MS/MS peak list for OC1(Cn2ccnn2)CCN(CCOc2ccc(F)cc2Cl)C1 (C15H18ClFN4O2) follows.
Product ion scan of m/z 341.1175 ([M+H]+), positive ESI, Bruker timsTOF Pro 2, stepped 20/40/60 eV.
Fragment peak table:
[341.1182, 100] "C15H19ClFN4O2+"
[108.0811, 30] "C7H10N+"
[254.0748, 26] "C13H14ClFNO+"
[256.0800, 19]
[96.0808, 18] "C6H10N+"
[110.0964, 15] "C7H12N+"
[112.0761, 13] "C6H10NO+"
[202.0438, 12] "C9H10ClFNO+"
[82.0649, 12] "C5H8N+"
[272.0837, 12] "C14H11FN3O2+"
[126.0920, 10] "C7H12NO+"
[98.0603, 10] "C5H8NO+"
